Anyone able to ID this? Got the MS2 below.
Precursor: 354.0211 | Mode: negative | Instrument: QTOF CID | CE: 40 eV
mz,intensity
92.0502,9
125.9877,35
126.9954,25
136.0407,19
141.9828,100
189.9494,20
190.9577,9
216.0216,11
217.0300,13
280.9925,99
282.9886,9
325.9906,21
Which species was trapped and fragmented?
[M-H]-
Exact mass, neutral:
355.0281
What's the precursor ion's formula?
C15H13ClNO5S-
What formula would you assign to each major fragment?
325.9906 C13H9ClNO5S-; 189.9494 C6H3ClO3S-; 136.0407 C7H6NO2-; 126.9954 C6H4ClO-; 92.0502 C6H6N-
Which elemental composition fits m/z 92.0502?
C6H6N-
Determine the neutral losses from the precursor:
C2H4 (ethylene) to 325.9906
Q: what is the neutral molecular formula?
C15H14ClNO5S
DBE:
9
Compound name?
3-(5-chloro-2-ethoxybenzenesulfonamido)benzoic acid
Enter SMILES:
c1cc(Cl)cc(S(=O)(=O)Nc2cccc(C(=O)O)c2)c1OCC
